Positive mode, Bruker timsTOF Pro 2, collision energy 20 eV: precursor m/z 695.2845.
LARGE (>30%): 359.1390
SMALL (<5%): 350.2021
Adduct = [2M+Na]+
Formula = C17H21FN2O4
